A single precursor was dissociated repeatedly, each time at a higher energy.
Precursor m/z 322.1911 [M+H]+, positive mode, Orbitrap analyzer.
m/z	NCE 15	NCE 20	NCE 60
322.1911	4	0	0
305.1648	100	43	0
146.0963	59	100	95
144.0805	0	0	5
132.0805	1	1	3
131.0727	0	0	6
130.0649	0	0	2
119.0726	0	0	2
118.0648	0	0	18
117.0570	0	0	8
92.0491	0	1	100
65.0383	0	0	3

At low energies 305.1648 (C20H21N2O+) dominates the spectrum; 92.0491 (C6H6N+) does so at high energies.
formula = C20H23N3O
smiles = NC1c2ccccc2CC1NC(=O)C1(c2cccnc2)CCCC1
